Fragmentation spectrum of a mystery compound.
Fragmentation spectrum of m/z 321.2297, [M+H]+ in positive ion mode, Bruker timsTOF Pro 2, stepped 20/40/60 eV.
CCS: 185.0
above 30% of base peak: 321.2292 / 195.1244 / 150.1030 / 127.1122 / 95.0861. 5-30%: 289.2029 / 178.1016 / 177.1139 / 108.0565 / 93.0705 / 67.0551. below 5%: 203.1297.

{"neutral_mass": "320.2212", "fragments": "195.1244 C9H15N4O+; 150.1030 C8H12N3+; 127.1122 C8H15O+; 95.0861 C7H11+; 67.0551 C5H7+", "formula": "C17H28N4O2", "smiles": "N(C1CCCN(c2ccn(C)n2)C1=O)C1CC(C)(OC)C1(C)C"}
